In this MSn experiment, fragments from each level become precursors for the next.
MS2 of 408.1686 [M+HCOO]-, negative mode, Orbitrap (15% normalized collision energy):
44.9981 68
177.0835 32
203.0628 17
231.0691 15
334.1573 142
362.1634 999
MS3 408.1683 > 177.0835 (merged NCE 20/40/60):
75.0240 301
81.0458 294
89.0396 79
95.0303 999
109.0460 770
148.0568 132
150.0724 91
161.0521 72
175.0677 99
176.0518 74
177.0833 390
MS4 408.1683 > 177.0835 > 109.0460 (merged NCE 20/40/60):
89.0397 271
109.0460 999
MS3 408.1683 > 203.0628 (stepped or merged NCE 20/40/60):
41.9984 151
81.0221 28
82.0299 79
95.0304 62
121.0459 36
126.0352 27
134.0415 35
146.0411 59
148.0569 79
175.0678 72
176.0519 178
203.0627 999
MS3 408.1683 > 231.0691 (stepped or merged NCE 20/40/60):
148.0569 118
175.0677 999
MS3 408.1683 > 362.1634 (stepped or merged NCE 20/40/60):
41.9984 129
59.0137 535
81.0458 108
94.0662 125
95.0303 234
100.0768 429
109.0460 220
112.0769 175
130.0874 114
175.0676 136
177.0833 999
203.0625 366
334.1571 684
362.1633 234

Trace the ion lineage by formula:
C18H23FN5O5- -(C7H15NO4)-> C11H8FN4O-
C18H23FN5O5- -(CH2O2)-> C17H21FN5O3-
Which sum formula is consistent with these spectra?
C17H22FN5O3
SMILES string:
c1ccc(Cn2nnc(NC(=O)N3CC(C)OC(CO)C3)c2C)cc1F
